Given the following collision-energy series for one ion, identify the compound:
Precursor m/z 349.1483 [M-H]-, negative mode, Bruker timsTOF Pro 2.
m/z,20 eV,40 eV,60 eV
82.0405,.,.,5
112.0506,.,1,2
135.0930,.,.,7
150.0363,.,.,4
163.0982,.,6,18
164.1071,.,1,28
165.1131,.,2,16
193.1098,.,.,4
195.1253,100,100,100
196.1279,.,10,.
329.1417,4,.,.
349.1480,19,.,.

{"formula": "C17H20F2N4O2", "name": "2-(2,4-difluorophenyl)-1-{2-[3-(methoxymethyl)-1H-1,2,4-triazol-5-yl]piperidin-1-yl}ethan-1-one", "smiles": "COCc1n[nH]c(C2CCCCN2C(=O)Cc2ccc(F)cc2F)n1"}
